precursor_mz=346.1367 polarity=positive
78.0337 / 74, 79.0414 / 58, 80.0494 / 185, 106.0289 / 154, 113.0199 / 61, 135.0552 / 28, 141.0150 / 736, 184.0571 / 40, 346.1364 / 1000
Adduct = [M+H]+
Candidate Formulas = C18H17F2N3O2 (+1.6 ppm), C10H24N3O8P (-2.0 ppm), C12H27NO6S2 (+4.2 ppm), C24H15N3 (+8.2 ppm); 66 CHNOPSFCl formulas within 10 ppm
Formula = C18H17F2N3O2
Smiles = O=C(c1ccncc1)N1CCCN(C(=O)c2c(F)cccc2F)CC1
Instrument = Bruker timsTOF Pro 2
Collision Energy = stepped 20/40/60 eV
Ccs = 178.6
